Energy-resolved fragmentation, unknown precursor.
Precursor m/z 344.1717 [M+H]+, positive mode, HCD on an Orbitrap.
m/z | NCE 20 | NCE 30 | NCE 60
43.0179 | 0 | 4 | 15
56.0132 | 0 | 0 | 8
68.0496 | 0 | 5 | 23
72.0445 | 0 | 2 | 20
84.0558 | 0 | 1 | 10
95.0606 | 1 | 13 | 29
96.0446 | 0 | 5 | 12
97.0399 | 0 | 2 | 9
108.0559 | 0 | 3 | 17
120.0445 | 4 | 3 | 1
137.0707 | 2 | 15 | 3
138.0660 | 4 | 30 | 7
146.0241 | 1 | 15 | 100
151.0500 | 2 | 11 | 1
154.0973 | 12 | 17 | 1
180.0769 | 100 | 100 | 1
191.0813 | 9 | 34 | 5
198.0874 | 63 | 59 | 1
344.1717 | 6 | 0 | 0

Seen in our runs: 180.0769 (C8H10N3O2+) tops the low-energy scan, 146.0241 (C8H4NO2+) tops the high-energy scan.
Fragments: 191.0813 C10H11N2O2+, 180.0769 C8H10N3O2+, 154.0973 C7H12N3O+, 151.0500 C7H7N2O2+, 146.0241 C8H4NO2+, 138.0660 C6H8N3O+, 137.0707 C7H9N2O+, 108.0559 C5H6N3+
Formula: C17H21N5O3
Smiles: Cc1nc(C2CCN(C(=O)Nc3ccc(C(=O)N(C)C)cc3)C2)no1
